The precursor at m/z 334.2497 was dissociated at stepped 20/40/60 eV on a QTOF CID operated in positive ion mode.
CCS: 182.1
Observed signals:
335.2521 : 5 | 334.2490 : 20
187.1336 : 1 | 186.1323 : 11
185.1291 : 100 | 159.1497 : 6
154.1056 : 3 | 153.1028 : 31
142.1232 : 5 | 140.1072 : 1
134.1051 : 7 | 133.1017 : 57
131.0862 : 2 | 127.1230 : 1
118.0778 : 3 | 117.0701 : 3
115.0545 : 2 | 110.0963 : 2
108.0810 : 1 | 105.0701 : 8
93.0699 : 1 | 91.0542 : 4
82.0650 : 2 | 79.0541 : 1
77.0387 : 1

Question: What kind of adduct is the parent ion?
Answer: [M+H]+
Question: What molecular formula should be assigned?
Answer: C19H31N3O2
Question: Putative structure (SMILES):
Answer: COCCN1CCC(CNC(=O)NCc2c(C)cc(C)cc2C)C1
